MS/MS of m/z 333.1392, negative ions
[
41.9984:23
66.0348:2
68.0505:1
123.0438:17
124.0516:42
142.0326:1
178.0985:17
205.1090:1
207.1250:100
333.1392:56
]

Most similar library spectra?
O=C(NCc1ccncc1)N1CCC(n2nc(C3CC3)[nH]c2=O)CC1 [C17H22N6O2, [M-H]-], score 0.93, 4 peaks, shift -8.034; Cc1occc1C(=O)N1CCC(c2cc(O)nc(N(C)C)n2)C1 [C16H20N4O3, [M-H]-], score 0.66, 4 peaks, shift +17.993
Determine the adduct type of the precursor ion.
[M-H]-
Candidate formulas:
C14H16F2N8 (-0.4 ppm), C16H22N4O2S (+0.4 ppm), C11H25F2N2O5P (-1.3 ppm), C14H24FN2O4P (+2.1 ppm); 26 CHNOPSFCl formulas within 5 ppm
Neutral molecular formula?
C16H22N4O2S
Assign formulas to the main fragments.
207.1250 C10H15N4O-; 178.0985 C9H12N3O-; 124.0516 C5H6N3O-; 123.0438 C5H5N3O-; 41.9984 CNO-
Inferred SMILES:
O=C(N1CCC(n2nc(C3CC3)[nH]c2=O)CC1)C12CSC(C1)C2
MS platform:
Orbitrap ID-X, MSn scans merged into one pseudo-MS2
Energy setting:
NCE 20/40/45/60 merged
